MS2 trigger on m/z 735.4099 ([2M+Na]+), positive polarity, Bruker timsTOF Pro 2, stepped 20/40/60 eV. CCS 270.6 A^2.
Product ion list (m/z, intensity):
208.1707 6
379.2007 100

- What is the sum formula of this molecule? C21H28N2O3
- Annotated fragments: 208.1707 C13H22NO+
- Unsaturation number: 9
- Structure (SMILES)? COc1cc(C#N)ccc1OCCCC(=O)N1CCCC2CCCCC21
